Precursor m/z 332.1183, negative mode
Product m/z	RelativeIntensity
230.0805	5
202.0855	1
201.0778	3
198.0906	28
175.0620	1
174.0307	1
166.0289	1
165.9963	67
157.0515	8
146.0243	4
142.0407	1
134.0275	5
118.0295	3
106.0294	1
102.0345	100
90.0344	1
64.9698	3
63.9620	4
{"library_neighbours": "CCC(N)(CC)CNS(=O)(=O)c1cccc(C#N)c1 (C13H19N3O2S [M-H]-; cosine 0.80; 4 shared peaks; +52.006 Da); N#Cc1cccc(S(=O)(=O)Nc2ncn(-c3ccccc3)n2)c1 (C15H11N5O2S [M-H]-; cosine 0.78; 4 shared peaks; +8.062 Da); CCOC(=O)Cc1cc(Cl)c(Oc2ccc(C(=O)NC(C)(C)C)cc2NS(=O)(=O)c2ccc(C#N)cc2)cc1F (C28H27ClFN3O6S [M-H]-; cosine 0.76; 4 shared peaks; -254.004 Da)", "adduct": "[M-H]-", "neutral_mass": "333.1259", "formula": "C15H19N5O2S", "precursor_ion": "C15H18N5O2S-", "fragments": "198.0906 C11H10N4-, 165.9963 C7H4NO2S-, 157.0515 C8H5N4-, 134.0275 C4H8NO2S-, 63.9620 O2S-", "groups": "sulfonamide, benzene ring, pyrrolidine", "smiles": "C=CCNc1n[nH]c(-c2cccc(S(=O)(=O)N3CCCC3)c2)n1", "instrument": "Orbitrap ID-X", "collision_energy": "60% (normalized)"}
